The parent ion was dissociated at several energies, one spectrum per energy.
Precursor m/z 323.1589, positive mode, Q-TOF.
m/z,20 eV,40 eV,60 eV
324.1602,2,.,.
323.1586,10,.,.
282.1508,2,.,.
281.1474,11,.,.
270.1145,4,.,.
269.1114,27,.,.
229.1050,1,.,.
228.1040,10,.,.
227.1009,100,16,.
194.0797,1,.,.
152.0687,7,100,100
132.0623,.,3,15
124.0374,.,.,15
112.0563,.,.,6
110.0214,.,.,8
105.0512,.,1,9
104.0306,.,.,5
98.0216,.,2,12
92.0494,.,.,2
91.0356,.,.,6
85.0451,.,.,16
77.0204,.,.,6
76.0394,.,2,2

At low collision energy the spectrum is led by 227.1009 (C8H14F3N2O2+); at high energy, 152.0687 (C6H9F3N+) takes over.
Q: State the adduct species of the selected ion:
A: [M+H]+
Q: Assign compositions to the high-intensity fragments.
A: 281.1474 C12H20F3N2O2+, 269.1114 C10H16F3N2O3+, 227.1009 C8H14F3N2O2+, 152.0687 C6H9F3N+, 132.0623 C6H8F2N+, 124.0374 C4H5F3N+, 98.0216 C2H3F3N+
Q: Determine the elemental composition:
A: C14H21F3N2O3
Q: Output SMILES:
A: CC(=O)N1CC(NC(=O)COCC2CC2)CCC1C(F)(F)F
Q: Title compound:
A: N-[1-acetyl-6-(trifluoromethyl)piperidin-3-yl]-2-(cyclopropylmethoxy)acetamide
